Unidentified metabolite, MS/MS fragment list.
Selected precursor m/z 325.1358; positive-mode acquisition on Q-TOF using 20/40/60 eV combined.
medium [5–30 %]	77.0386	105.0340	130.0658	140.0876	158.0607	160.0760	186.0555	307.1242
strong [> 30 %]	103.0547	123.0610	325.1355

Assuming [M+H]+, what neutral mass results? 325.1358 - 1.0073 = 324.1285 Da.
Accurate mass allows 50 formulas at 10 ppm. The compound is C19H17FN2O2 (+3.4 ppm, 12 rings plus double bonds).
What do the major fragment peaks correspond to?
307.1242 C19H16FN2O+, loss of water (H2O)
186.0555 C11H8NO2+, loss of C8H10FN
160.0760 C10H10NO+, loss of C9H8FNO
140.0876 C8H11FN+, loss of C11H7NO2
123.0610 C8H8F+, loss of C11H10N2O2
103.0547 C8H7+, loss of C11H11FN2O2
77.0386 C6H5+, loss of C13H13FN2O2; phenyl
Record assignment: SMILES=c1(-c2nc(CC(=O)NCCc3cccc(F)c3)co2)ccccc1; formula=C19H17FN2O2
